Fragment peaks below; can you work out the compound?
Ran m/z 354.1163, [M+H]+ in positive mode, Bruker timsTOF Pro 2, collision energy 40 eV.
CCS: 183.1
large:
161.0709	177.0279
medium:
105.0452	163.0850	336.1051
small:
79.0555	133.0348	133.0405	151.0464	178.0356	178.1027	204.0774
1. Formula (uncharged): C15H14F3N5O2
2. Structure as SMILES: O=C(Nc1ccc(N2CCCC2=O)cn1)c1cnn(CC(F)(F)F)c1
